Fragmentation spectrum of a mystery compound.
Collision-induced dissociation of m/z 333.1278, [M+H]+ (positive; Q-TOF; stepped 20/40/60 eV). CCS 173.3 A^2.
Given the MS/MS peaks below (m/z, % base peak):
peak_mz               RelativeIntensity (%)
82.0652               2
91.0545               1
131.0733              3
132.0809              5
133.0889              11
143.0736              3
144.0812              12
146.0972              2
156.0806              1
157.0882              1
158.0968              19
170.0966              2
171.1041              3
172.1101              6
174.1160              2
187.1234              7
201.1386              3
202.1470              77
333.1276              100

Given [M+H]+, one obtains M = 333.1278 - 1.0073 = 332.1205 Da.
10 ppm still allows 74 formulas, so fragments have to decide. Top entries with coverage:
C17H18ClFN4 +0.4 ppm, 100%
C13H19F2N4O2P -2.5 ppm, 100%
C17H20N2O3S +3.2 ppm, 100%
C15H17FN6S -4.3 ppm, 100%
The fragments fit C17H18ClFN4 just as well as C17H20N2O3S, but the true formula is C17H20N2O3S (+3.2 ppm, RDBE 9).
The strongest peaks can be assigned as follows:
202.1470 C13H18N2+, loss of C4H3O3S
187.1234 C12H15N2+, loss of C5H6O3S
158.0968 C11H12N+, loss of C6H9NO3S
144.0812 C10H10N+, loss of C7H11NO3S
133.0889 C9H11N+, loss of C8H10NO3S
Here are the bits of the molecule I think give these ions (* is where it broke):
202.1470 *N1c2ccc(C)cc2C2CN(C)CCC21
Identified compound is (4aS,9bR)-5-(furan-2-sulfonyl)-2,8-dimethyl-1H,2H,3H,4H,4aH,5H,9bH-pyrido[4,3-b]indole; C17H20N2O3S; Cc1ccc2c(c1)C1CN(C)CCC1N2S(=O)(=O)c1ccco1
